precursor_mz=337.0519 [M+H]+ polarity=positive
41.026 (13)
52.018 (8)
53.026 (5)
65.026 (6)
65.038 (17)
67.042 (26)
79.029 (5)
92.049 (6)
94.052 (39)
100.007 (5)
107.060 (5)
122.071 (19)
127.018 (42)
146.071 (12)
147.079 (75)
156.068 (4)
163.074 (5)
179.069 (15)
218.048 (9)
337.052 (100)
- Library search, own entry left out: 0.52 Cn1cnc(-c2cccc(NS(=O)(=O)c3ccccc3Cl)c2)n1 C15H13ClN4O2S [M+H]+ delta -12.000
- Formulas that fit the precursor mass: C14H13ClN4O2S (-0.4 ppm), C11H8N6O7 (-2.4 ppm), C19H12O4S (-3.0 ppm), C8H8F3N8O2P (-4.1 ppm), C8H17FN2O7S2 (-4.5 ppm); 62 CHNOPSFCl formulas within 5 ppm
- Give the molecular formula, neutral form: C14H13ClN4O2S
- What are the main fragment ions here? 147.079 C8H9N3+, 146.071 C8H8N3+, 92.049 C6H6N+
- What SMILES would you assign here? CCc1nnc2ccc(S(=O)(=O)Nc3ccc(Cl)cc3)cn12
- Which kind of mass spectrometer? Orbitrap ID-X, MSn scans merged into one pseudo-MS2
- Energy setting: NCE 20/40/45/60 merged
